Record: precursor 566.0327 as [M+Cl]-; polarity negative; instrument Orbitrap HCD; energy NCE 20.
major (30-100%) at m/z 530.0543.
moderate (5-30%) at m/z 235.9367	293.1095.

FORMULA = C21H21F3IN3O2
FRAGMENTS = 530.0543 C21H20F3IN3O2-, 235.9367 C6H4FIN-
CLASS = Benzoic acids and derivatives
NAME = Cobimetinib
SMILES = O=C(c1ccc(F)c(F)c1Nc1ccc(I)cc1F)N1CC(O)(C2CCCCN2)C1
